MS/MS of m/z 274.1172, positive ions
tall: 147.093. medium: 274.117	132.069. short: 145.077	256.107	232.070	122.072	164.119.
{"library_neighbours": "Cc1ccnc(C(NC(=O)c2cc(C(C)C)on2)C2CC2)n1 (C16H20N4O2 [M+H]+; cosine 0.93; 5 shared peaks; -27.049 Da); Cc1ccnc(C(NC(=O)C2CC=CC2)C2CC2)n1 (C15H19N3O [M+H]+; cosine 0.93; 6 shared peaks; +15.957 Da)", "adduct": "[M+H]+", "candidate_formulas": "C7H20N3O6P (+3.5 ppm), C12H14F3N3O (+3.8 ppm), C15H13F2N3 (+7.9 ppm); 23 CHNOPSFCl formulas within 10 ppm", "formula": "C12H14F3N3O", "fragments": "256.107 C12H13F3N3+, 232.070 C9H9F3N3O+", "smiles": "Cc1ccnc(C(NC(=O)CC(F)(F)F)C2CC2)n1", "name": "N-[cyclopropyl(4-methylpyrimidin-2-yl)methyl]-3,3,3-trifluoropropanamide", "instrument": "Bruker timsTOF Pro 2", "collision_energy": "20 eV", "ccs": "155.9"}
